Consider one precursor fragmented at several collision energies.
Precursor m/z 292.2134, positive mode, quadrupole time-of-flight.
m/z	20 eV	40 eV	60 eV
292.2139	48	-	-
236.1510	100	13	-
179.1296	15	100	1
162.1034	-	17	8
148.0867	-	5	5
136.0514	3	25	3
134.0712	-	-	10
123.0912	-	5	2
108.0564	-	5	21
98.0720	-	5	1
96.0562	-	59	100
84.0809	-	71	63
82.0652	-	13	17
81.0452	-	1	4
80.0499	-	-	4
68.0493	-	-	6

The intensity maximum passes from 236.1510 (C11H18N5O+) at low energy to 96.0562 (C4H6N3+) at high energy.
{"adduct": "[M+H]+", "fragments": "236.1510 C11H18N5O+; 179.1296 C9H15N4+; 162.1034 C9H12N3+; 108.0564 C5H6N3+; 96.0562 C4H6N3+; 84.0809 C5H10N+; 82.0652 C5H8N+", "formula": "C15H25N5O", "smiles": "CC(C)(C)NCC(=O)N1CCC(Nc2cccnn2)CC1"}
